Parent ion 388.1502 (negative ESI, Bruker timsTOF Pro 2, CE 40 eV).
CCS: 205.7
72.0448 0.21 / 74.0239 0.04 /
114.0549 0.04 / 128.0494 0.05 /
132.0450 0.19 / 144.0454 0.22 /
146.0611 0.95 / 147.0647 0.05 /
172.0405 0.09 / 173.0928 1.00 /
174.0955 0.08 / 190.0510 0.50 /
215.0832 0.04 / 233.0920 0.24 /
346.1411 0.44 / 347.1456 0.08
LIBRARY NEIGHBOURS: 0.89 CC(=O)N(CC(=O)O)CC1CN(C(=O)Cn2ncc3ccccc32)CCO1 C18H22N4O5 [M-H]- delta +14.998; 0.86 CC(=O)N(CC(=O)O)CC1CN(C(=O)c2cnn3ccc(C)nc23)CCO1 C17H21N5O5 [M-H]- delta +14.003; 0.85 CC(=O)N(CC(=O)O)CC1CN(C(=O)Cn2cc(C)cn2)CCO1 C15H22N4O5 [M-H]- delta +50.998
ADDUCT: [M-H]-
FORMULA: C19H23N3O6
FRAGMENTS: 346.1411 C17H20N3O5-; 173.0928 C7H13N2O3-; 146.0611 C9H8NO-
NEUTRAL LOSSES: C2H2O (ketene) to 346.1411
DIAGNOSTIC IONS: 74.0239 = glycinate
RDBE: 10
SMILES: CC(=O)N(CC(=O)O)CC1CN(C(=O)CN2Cc3ccccc3C2=O)CCO1
